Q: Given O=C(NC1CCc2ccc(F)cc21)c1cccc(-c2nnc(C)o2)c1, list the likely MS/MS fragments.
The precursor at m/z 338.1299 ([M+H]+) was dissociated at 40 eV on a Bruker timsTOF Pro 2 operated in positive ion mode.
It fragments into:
135.061:999[C9H8F+] 161.071:296[C9H9N2O+] 204.077:234[C10H10N3O2+] 148.040:191 115.055:137[C9H7+] 133.029:103 187.050:96[C10H7N2O2+] 162.070:80 133.045:67[C9H6F+] 282.093:51 120.044:48[C7H6NO+] 109.045:43[C7H6F+] 92.050:42[C6H6N+] 121.052:33[C7H7NO+] 118.065:26[C8H8N+] 119.061:24[C7H7N2+] 159.056:22 103.018:20[C7H3O+]
CCS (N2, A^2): 191.3
